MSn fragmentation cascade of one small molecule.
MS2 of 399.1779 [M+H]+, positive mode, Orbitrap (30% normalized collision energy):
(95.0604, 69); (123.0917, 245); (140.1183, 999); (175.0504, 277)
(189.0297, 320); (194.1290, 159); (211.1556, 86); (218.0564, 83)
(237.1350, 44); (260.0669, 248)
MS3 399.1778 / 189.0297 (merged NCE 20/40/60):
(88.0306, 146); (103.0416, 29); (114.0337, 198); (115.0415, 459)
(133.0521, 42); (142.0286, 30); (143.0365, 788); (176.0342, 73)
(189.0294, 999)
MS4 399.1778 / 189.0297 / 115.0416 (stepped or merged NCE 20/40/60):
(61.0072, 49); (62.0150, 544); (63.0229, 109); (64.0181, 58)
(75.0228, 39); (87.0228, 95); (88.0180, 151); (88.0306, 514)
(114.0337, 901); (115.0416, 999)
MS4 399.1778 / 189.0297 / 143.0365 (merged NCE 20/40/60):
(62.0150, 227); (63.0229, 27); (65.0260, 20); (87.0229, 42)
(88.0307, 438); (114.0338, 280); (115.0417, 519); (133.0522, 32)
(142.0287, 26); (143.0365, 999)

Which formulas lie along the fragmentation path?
C19H23N6O4+, minus C10H18N4O gives C9H5N2O3+, minus CNO3 gives C8H5N+
C19H23N6O4+, minus C10H18N4O gives C9H5N2O3+, minus NO2 gives C9H5NO+
Q: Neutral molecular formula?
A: C19H22N6O4
Q: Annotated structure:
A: Cc1[nH]ncc1CCCNC(=O)CCNC(=O)c1cc2cccc([N+](=O)[O-])c2[nH]1
